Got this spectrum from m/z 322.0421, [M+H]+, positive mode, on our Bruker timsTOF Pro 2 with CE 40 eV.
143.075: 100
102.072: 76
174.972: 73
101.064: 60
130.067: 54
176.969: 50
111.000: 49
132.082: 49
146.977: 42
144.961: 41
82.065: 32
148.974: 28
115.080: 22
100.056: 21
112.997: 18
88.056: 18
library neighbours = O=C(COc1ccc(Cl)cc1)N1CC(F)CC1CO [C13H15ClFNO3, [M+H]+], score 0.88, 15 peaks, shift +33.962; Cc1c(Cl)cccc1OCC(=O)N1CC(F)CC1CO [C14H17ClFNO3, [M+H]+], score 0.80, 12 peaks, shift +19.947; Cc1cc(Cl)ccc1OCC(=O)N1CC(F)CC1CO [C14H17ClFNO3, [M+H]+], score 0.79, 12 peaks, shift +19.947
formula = C13H14Cl2FNO3
fragments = 143.075 C7H10FNO+; 102.072 C5H9FN+; 101.064 C5H8FN+
smiles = O=C(COc1ccc(Cl)c(Cl)c1)N1CC(F)CC1CO
